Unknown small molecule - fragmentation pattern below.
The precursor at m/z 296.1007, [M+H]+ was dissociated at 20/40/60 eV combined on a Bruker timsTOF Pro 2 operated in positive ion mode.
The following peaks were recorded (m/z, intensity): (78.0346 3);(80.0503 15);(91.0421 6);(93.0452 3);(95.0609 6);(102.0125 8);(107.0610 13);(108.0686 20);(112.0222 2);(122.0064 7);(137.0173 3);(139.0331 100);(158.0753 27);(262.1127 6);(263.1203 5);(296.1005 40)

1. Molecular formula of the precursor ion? C12H18N5S2+
2. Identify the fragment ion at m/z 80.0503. C5H6N+
3. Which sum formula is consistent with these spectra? C12H17N5S2
4. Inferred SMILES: CC(C)CNc1nnc(SCc2cccc(N)n2)s1
